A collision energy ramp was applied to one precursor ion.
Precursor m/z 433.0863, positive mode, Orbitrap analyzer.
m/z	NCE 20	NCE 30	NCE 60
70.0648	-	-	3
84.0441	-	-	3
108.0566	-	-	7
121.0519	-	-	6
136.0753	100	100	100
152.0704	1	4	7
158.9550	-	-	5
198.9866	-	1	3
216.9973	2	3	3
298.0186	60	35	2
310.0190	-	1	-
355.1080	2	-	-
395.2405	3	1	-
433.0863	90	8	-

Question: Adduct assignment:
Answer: [M+H]+
Question: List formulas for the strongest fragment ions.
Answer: 298.0186 C11H13BrN3O2+, 136.0753 C8H10NO+
Question: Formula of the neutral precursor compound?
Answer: C19H21BrN4O3
Question: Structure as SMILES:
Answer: COc1ccc(N2CC(C(=O)N3CC(Cn4cc(Br)cn4)C3)CC2=O)cc1
